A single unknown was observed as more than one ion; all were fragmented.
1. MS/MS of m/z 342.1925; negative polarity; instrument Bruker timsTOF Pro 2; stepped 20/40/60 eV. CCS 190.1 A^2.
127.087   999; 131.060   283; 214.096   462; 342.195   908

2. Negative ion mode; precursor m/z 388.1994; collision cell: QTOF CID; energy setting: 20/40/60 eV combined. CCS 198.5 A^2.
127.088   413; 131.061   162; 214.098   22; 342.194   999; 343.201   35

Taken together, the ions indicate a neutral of 343.1998 from 342.1925 as [M-H]-, 343.2012 from 388.1994 as [M+HCOO]-.
formula	C18H25N5O2
fragments	from the [M+HCOO]- precursor, 343.201 C18H25N5O2-; 342.194 C18H24N5O2-; 131.061 C8H7N2-; 127.088 C6H11N2O-
smiles	CC(=O)N1CCN(C(=O)NCCCn2c(C)nc3ccccc32)CC1
